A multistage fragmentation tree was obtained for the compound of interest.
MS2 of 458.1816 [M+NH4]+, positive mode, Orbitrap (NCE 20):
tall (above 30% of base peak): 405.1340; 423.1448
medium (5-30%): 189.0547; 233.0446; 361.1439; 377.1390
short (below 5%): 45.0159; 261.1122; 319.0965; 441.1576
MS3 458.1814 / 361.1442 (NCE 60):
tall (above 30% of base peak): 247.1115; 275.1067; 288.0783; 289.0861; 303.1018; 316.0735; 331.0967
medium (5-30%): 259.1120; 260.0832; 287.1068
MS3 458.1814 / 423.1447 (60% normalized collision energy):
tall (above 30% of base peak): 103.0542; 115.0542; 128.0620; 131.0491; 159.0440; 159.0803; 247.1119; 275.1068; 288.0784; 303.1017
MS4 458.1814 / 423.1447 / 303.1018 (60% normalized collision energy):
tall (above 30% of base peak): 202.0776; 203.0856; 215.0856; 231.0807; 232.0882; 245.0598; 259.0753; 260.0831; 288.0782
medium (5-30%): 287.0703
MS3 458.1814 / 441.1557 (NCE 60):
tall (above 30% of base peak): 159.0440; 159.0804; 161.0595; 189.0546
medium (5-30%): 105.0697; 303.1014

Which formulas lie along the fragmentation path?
C24H28NO8+, minus CH7NO4 gives C23H21O4+
C24H28NO8+, minus H5NO gives C24H23O7+, minus C4H8O4 gives C20H15O3+
C24H28NO8+, minus H3N gives C24H25O8+
{"formula": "C24H24O8", "smiles": "CC=C(C)c1cc(OC)c(C)c2c1Oc1c(CO)c(O)cc(C(C)=CC(=O)O)c1C(=O)O2", "name": "Auranticin A", "reported_from": "Pycnidiophora aurantiaca"}
